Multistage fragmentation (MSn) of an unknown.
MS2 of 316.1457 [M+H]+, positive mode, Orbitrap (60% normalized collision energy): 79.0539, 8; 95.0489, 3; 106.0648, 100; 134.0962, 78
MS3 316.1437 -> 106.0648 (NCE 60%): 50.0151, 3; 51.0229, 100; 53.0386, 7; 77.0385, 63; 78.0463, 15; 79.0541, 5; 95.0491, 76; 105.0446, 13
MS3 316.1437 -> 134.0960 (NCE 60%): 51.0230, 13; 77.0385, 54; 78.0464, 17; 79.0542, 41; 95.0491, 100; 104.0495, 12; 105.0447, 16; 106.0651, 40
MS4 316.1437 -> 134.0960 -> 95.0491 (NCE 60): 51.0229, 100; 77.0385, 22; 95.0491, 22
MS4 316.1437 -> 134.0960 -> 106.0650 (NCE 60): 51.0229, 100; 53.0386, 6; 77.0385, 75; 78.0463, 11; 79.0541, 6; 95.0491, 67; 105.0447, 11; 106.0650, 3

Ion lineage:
C17H19FN3O2+ -(C10H11FN2O2)-> C7H8N+
C17H19FN3O2+ -(C8H7FN2O2)-> C9H12N+ -(C2H4)-> C7H8N+
{"formula": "C17H18FN3O2", "smiles": "CCN(CC(=O)Nc1ccc(F)c(C(N)=O)c1)c1ccccc1", "name": "5-{2-[ethyl(phenyl)amino]acetamido}-2-fluorobenzamide"}
